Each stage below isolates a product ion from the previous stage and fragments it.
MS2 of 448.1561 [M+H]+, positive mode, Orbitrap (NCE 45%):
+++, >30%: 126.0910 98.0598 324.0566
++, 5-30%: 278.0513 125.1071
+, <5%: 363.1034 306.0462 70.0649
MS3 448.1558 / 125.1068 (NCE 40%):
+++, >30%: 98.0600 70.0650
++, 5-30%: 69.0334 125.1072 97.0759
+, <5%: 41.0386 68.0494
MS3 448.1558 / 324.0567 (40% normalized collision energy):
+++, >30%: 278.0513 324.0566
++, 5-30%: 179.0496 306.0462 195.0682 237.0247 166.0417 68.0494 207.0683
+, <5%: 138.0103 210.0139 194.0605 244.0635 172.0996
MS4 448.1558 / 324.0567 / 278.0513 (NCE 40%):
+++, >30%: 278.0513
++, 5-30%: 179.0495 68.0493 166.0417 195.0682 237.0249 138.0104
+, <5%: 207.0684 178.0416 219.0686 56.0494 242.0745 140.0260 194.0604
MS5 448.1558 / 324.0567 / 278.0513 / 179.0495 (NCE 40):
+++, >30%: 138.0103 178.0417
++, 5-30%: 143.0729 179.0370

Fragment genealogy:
C21H27ClN5O2S+, minus C14H14ClN3O2S gives C7H13N2+
Best-fit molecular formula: C21H26ClN5O2S. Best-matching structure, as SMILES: O=C(NCCCN1CCCC1=O)c1csc(N2CCN(c3ccc(Cl)cc3)CC2)n1.
